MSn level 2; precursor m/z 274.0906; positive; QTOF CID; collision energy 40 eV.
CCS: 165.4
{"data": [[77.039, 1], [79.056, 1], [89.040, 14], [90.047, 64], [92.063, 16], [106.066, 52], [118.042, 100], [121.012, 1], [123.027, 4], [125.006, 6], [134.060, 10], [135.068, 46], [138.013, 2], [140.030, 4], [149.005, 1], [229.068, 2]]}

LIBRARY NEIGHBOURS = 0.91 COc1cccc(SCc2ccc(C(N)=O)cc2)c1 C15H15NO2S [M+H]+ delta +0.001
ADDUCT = [M+H]+
FORMULA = C15H15NO2S
NAME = 4-{[(4-methoxyphenyl)sulfanyl]methyl}benzamide
SMILES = COc1ccc(SCc2ccc(C(N)=O)cc2)cc1
